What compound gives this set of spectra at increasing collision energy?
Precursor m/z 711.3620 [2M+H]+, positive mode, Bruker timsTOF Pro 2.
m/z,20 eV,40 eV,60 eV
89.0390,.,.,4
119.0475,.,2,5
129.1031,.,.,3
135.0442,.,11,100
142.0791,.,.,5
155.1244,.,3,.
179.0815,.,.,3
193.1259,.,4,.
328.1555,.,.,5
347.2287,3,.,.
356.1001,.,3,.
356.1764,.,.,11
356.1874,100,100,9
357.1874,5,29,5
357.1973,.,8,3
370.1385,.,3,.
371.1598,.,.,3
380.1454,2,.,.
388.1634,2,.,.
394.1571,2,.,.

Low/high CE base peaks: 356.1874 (C21H26NO4+) / 135.0442 (C8H7O2+).
Question: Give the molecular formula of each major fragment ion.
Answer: 356.1874 C21H26NO4+, 135.0442 C8H7O2+
Question: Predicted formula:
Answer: C21H25NO4
Question: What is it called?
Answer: [3-(6,7-diethoxy-1,2,3,4-tetrahydroisoquinoline-2-carbonyl)phenyl]methanol
Question: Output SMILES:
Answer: CCOc1cc2c(cc1OCC)CN(C(=O)c1cccc(CO)c1)CC2
